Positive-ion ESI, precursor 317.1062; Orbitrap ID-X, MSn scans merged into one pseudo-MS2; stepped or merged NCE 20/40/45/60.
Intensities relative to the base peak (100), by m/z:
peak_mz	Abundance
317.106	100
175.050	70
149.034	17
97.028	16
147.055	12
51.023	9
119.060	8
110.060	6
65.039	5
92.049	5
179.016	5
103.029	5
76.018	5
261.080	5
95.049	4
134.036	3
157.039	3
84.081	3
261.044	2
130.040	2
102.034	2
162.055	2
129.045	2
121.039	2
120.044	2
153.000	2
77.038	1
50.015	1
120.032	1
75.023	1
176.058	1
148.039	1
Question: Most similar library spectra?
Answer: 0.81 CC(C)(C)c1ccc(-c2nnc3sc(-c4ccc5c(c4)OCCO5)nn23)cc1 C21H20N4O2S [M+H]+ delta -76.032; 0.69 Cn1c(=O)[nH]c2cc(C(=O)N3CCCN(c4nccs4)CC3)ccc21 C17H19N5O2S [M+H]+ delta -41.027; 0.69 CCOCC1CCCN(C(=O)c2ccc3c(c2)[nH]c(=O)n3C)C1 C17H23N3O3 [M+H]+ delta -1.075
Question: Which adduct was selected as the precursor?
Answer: [M+H]+
Question: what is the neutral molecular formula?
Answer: C15H16N4O2S
Question: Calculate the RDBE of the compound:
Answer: 10
Question: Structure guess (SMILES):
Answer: C(CC)Cc1nnc2sc(-c3ccc4c(c3)OCCO4)nn12
